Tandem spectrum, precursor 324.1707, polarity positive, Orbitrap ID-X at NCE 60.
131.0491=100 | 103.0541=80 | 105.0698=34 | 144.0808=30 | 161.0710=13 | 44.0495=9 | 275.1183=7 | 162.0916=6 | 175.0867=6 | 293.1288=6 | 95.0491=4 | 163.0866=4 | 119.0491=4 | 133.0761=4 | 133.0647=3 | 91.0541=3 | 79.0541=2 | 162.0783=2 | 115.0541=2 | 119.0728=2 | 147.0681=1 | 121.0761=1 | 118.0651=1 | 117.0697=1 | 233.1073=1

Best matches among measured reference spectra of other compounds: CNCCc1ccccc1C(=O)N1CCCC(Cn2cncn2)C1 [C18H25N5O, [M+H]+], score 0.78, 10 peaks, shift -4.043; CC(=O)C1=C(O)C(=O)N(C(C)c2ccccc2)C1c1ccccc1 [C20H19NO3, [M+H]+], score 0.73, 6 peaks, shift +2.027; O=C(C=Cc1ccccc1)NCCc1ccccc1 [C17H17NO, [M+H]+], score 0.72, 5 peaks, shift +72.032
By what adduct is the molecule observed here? [M+H]+
Proposed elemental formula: C19H21N3O2
Interpreted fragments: 275.1183 C18H15N2O+, 162.0916 C10H12NO+, 161.0710 C9H9N2O+, 144.0808 C10H10N+, 131.0491 C9H7O+, 105.0698 C8H9+, 103.0541 C8H7+, 44.0495 C2H6N+
Deduced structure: CNCCc1ccccc1C(=O)Nc1ccc2c(c1)CCC(=O)N2
